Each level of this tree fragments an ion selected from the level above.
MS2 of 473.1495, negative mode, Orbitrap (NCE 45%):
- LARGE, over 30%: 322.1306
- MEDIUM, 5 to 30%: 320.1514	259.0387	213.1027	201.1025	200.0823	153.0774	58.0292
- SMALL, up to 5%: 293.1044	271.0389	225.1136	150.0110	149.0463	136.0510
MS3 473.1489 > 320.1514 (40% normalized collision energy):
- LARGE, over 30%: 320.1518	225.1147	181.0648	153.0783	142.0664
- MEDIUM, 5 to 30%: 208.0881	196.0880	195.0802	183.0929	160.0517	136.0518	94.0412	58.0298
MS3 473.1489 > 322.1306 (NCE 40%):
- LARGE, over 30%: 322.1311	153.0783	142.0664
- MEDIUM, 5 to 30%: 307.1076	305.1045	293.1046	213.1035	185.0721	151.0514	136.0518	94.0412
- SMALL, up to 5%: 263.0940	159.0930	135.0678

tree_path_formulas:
C25H22ClN6O2- -(C8H6ClN)-> C17H16N5O2-
1. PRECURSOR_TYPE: [M-H]-
2. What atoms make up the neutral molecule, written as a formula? C25H23ClN6O2
3. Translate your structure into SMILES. c1(CCCC(=O)NCCc2c[nH]c3ccccc23)nnc2c(=O)n(-c3ccc(Cl)cc3)ccn12
4. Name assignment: 4-[7-(4-CHLOROPHENYL)-8-OXO-7H,8H-[1,2,4]TRIAZOLO[4,3-A]PYRAZIN-3-YL]-N-[2-(1H-INDOL-3-YL)ETHYL]BUTANAMIDE
